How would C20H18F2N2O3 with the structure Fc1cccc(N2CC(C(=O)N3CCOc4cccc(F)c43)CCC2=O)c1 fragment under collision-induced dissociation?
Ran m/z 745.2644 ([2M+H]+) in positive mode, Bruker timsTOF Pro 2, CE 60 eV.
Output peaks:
# Intense (30-100%)
124.0561 [C7H7FN+] 220.0773 [C12H11FNO2+]
# Moderate (5-30%)
154.0663 [C8H9FNO+] 192.0837 208.0768 [C11H11FNO2+] 222.0933
Collision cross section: 271.1
